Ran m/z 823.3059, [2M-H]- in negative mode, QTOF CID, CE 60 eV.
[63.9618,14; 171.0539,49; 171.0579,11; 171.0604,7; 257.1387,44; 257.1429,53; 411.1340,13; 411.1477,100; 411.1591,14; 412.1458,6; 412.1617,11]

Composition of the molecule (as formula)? C21H24N4O3S. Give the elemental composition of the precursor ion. C42H47N8O6S2-. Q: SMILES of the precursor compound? N#Cc1ccc(NC(=O)CCN2CCN(S(=O)(=O)Cc3ccccc3)CC2)cc1.
